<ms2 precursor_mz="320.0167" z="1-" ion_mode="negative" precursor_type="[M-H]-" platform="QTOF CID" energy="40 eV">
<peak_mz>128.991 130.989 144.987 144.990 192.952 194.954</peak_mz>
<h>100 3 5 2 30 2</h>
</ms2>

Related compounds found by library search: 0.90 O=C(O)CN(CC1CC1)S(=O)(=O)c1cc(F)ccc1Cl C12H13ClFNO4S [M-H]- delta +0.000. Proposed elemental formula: C12H13ClFNO4S. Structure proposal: CC1CCC(C(=O)O)N1S(=O)(=O)c1cc(F)ccc1Cl.
